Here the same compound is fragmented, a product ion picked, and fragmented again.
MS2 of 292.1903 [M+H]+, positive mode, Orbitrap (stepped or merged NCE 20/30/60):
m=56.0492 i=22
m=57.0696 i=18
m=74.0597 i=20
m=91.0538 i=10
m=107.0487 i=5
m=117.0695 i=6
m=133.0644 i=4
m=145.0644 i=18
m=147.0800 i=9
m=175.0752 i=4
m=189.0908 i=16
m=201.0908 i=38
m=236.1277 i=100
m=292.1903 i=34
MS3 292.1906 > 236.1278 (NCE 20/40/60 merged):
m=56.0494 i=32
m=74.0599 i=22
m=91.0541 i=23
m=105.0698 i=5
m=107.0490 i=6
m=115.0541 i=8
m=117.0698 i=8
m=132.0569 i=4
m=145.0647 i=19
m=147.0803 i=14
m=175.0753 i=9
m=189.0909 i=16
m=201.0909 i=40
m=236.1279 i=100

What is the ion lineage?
C17H26NO3+ -(C4H8)-> C13H18NO3+
Best-fit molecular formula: C17H25NO3. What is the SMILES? CC(C)(C)NCC(O)COc1cccc2c1CCCC2=O. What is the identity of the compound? Levobunolol.
